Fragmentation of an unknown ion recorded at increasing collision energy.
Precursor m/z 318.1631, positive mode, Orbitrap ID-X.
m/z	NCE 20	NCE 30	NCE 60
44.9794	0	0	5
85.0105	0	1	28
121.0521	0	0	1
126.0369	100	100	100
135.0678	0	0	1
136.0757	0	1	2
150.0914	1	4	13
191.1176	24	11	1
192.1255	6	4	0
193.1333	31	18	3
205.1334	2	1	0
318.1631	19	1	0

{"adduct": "[M+H]+", "formula": "C17H23N3OS", "smiles": "COc1ccccc1N1CCN(Cc2sc(C)nc2C)CC1", "name": "1-[(2,4-dimethyl-1,3-thiazol-5-yl)methyl]-4-(2-methoxyphenyl)piperazine"}
